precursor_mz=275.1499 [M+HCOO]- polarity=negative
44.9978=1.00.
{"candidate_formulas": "C12H22O4 (-0.5 ppm)", "formula": "C12H22O4", "fragments": "44.9978 CHO2-", "instrument": "Orbitrap ID-X", "collision_energy": "NCE 15"}
